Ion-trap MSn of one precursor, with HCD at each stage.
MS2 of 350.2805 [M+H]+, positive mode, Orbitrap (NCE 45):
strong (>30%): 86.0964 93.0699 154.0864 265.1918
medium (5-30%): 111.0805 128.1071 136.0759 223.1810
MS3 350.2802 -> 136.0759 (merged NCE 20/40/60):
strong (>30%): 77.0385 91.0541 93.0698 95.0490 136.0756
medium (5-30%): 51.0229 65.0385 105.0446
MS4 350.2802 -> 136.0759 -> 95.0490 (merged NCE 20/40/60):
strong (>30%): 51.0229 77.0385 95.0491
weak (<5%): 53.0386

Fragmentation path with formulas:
C20H36N3O2+ -(C12H26N2O)-> C8H10NO+ -(C2H3N)-> C6H7O+
1. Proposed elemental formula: C20H35N3O2
2. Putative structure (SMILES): O=C(NCC1(N2CCCCC2)CCCCC1)N1C2CCC1CC(O)C2
